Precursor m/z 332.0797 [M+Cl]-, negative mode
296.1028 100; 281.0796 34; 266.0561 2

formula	C16H15N3O3
neutral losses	ClH (hydrogen chloride) to 296.1028
class	Diazanaphthalenes / Benzodiazines
smiles	c1c(OC)c(OC)cc2c(Nc3cccc(O)c3)ncnc12
name	whi-p180
instrument	Orbitrap ID-X, MSn scans merged into one pseudo-MS2
collision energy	merged NCE 20/30/40/60
